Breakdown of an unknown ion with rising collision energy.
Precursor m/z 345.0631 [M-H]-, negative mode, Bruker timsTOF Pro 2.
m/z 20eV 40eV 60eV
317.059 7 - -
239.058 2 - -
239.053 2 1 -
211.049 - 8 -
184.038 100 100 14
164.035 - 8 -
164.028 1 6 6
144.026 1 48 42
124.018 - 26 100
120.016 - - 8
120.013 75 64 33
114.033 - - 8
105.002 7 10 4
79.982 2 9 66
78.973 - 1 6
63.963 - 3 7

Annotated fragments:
120.013 C3H6NO2S-; 79.982 H2NO2S-
Formula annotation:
C13H13F3N4O2S
Structure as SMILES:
O=S(=O)(NCc1cn(-c2ccccc2C(F)(F)F)nn1)C1CC1
Identity:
N-({1-[2-(trifluoromethyl)phenyl]-1H-1,2,3-triazol-4-yl}methyl)cyclopropanesulfonamide
